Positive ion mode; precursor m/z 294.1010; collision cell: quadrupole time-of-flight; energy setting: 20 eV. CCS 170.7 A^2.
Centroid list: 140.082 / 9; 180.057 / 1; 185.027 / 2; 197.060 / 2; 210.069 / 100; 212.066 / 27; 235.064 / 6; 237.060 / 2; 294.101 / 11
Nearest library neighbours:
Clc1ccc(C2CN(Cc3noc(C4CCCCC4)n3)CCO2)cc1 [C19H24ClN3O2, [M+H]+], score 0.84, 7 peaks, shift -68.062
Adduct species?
[M+H]+
Candidate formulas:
C9H19ClF3N3S (-1.0 ppm), C11H19NO6S (+1.4 ppm), C14H16ClN3O2 (+2.1 ppm), C12H21ClNO3P (-3.5 ppm), C17H12FN3O (-9.3 ppm); 39 CHNOPSFCl formulas within 10 ppm
What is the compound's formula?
C14H16ClN3O2
Molecular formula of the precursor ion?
C14H17ClN3O2+
Peak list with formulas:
235.064 C12H12ClN2O+; 210.069 C11H13ClNO+; 140.082 C6H10N3O+
Give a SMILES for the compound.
Cc1nnc(CN2CCOC(c3ccc(Cl)cc3)C2)o1
Which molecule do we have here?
2-(4-chlorophenyl)-4-[(5-methyl-1,3,4-oxadiazol-2-yl)methyl]morpholine
